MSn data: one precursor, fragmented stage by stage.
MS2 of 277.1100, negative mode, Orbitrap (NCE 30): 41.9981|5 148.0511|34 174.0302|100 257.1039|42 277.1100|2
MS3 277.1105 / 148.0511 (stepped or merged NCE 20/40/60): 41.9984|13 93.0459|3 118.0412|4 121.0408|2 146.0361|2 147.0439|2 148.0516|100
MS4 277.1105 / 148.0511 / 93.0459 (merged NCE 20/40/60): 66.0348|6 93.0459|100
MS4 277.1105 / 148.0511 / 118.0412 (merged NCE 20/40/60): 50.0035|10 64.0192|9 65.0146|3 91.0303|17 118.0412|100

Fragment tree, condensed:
C13H14FN4O2-, minus C6H8FNO gives C7H6N3O-, minus C2HNO gives C5H5N2-
C13H14FN4O2-, minus C6H8FNO gives C7H6N3O-, minus CH2O gives C6H4N3-
{"adduct": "[M-H]-", "formula": "C13H15FN4O2", "smiles": "N1(C(=O)Nc2cnc3c(c2)CNC3=O)CCCC(F)C1"}
